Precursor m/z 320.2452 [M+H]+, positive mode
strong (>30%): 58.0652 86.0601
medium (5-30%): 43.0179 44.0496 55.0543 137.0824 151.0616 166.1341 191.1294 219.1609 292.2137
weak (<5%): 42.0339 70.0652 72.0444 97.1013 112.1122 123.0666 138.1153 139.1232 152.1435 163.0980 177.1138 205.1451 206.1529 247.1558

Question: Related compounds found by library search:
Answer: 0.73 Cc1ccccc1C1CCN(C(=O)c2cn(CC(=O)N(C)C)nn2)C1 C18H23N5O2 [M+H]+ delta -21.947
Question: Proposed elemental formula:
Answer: C17H29N5O
Question: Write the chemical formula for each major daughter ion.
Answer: 292.2137 C15H26N5O+; 86.0601 C4H8NO+; 58.0652 C3H8N+; 44.0496 C2H6N+; 43.0179 C2H3O+
Question: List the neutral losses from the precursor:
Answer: C2H4 (ethylene) to 292.2137
Question: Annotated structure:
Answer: CC1CC(C)CN(c2nnc(C3CCC3)n2CC(=O)N(C)C)C1
Question: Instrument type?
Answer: Orbitrap ID-X
Question: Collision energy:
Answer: NCE 60
